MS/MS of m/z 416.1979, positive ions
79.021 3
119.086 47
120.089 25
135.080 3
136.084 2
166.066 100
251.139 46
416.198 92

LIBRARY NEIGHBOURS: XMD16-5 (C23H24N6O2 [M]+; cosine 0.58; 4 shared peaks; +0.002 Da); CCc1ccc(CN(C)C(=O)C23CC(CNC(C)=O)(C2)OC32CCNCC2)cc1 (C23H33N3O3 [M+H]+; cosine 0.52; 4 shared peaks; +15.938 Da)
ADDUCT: [M+H]+
CANDIDATE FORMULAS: C20H28F3N3OS (+0.3 ppm), C22H26FN3O4 (-0.3 ppm), C13H28F2N7O4P (-0.5 ppm), C12H27F2N9O3S (-4.7 ppm); 55 CHNOPSFCl formulas within 5 ppm
FORMULA: C22H26FN3O4
PRECURSOR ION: C22H27FN3O4+
FRAGMENTS: 251.139 C13H19N2O3+, 166.066 C9H9FNO+
RDBE: 11
CLASS: Organoheterocyclic compounds > Diazinanes > Piperazines
GROUPS: amide; alcohol; tertiary amine; aniline nitrogen; benzene ring; piperazine; aryl fluoride
SMILES: O=C(NCCN1CCN(c2cccc3c2OCC(CO)O3)CC1)c1ccc(F)cc1
NAME: Flesinoxan
INSTRUMENT: Orbitrap ID-X
COLLISION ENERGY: NCE 20%
